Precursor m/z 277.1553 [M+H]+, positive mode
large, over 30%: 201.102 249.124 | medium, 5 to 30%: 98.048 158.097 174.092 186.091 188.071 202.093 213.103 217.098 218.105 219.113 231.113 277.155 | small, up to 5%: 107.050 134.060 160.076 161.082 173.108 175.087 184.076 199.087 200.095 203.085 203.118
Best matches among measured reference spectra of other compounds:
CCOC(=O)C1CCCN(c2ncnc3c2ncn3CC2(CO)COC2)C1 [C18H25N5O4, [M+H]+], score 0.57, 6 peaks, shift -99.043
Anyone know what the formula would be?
C15H20N2O3
Assign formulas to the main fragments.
249.124 C13H17N2O3+, 219.113 C12H15N2O2+, 218.105 C12H14N2O2+, 213.103 C13H13N2O+, 201.102 C12H13N2O+, 188.071 C11H10NO2+, 186.091 C12H12NO+, 174.092 C11H12NO+
Proposed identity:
N-(2-hydroxy-5-methylphenyl)-1-(3-hydroxyazetidin-3-yl)cyclobutane-1-carboxamide
Structure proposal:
Cc1ccc(O)c(NC(=O)C2(C3(O)CNC3)CCC2)c1
MS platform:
Bruker timsTOF Pro 2
CE:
40 eV
Collision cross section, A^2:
166.3
